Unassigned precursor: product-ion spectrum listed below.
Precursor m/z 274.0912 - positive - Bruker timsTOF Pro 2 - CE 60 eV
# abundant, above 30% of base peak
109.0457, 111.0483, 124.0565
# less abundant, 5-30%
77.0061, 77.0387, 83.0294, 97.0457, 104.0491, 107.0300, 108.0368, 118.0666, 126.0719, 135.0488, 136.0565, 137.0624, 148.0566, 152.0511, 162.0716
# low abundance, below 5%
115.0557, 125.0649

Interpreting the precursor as [M+H]+ gives M = 274.0912 - 1.0073, i.e. 273.0839 Da.
Taking C12H16FNO3S from the 26 candidates at 10 ppm (+1.6 ppm error, RDBE 5).
Breaking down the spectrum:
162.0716 C10H9FN+, loss of C2H8O3S
152.0511 C8H7FNO+, loss of C4H10O2S
148.0566 C9H7FN+, loss of C3H10O3S
136.0565 C8H7FN+, loss of C4H10O3S
124.0565 C7H7FN+, loss of C5H10O3S
109.0457 C7H6F+, loss of C5H11NO3S; fluorobenzyl
97.0457 C6H6F+, loss of C6H11NO3S
Fragment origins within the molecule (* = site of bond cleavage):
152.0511 *C(=O)Nc1cc(F)ccc1C
124.0565 *Nc1cc(F)ccc1C
109.0457 *c1cc(F)ccc1C
97.0457 *c1ccc(F)cc1*
Solution: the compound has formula C12H16FNO3S and SMILES CCS(=O)(=O)C(C)C(=O)Nc1cc(F)ccc1C.
